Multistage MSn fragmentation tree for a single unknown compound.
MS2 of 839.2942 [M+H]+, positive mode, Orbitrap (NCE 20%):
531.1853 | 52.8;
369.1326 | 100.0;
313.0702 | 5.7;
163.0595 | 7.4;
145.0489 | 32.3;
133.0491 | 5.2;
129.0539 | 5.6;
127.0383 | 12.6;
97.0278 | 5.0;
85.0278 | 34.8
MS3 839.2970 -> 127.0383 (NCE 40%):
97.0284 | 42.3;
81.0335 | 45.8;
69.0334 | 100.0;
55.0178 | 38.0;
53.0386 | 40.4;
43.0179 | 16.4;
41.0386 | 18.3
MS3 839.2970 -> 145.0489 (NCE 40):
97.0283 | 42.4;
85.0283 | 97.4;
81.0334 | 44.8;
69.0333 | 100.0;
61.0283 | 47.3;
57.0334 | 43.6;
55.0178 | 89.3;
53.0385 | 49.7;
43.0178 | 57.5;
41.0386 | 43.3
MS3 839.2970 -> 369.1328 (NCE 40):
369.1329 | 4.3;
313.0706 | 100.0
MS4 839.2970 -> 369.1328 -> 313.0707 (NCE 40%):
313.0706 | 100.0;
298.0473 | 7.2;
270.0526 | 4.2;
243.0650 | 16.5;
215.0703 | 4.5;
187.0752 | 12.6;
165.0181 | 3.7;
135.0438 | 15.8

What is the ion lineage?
C39H51O20+ -(C33H44O17)-> C6H7O3+
C39H51O20+ -(C33H42O16)-> C6H9O4+
C39H51O20+ -(C18H30O14)-> C21H21O6+ -(C4H8)-> C17H13O6+
Q: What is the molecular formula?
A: C39H50O20
Q: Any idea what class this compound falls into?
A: Phenylpropanoids and polyketides > Flavonoids
Q: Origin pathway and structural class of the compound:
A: Shikimates and Phenylpropanoids / Flavonoids
Q: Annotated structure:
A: COc1ccc(-c2oc3c(CC=C(C)C)c(OC4OC(CO)C(O)C(O)C4O)cc(O)c3c(=O)c2OC2OC(C)C(O)C(OC3OC(CO)C(O)C(O)C3O)C2O)cc1
Q: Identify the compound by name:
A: Epimedin A1
